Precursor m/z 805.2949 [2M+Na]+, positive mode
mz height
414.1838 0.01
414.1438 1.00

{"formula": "C22H21N3O4", "precursor_ion": "C44H42N6NaO8+", "rdbe": "14", "instrument": "Bruker timsTOF Pro 2", "collision_energy": "stepped 20/40/60 eV", "ccs": "281.3"}
